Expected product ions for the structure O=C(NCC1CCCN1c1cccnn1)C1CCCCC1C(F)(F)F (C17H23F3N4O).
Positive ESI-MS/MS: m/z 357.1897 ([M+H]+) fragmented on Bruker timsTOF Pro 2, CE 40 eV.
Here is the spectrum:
m/e	INTENSITY	ion
108.057	29
111.061	3
131.068	10	C7H9F2+
134.072	4
151.074	7	C7H10F3+
162.103	100
179.068	3	C8H10F3O+
179.130	8
357.191	27	C17H24F3N4O+
CCS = 179.9
